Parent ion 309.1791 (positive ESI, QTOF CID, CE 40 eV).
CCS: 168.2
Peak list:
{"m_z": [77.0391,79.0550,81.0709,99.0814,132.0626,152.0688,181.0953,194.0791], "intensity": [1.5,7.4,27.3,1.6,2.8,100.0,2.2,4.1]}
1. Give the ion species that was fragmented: [M+H]+
2. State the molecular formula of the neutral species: C14H23F3N2O2
3. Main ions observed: 194.0791 C8H11F3NO+; 152.0688 C6H9F3N+; 81.0709 C6H9+
4. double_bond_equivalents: 3
5. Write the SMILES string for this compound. CC(=O)N1CC(NC2CCCOCC2)CCC1C(F)(F)F
